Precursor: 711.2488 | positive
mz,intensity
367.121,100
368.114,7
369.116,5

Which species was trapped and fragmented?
[2M+Na]+
Neutral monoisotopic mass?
344.1307
Anyone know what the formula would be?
C17H20N4O2S
Formula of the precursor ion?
C34H40N8NaO4S2+
MS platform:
Bruker timsTOF Pro 2
CE:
20 eV
Collision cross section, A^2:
249.9
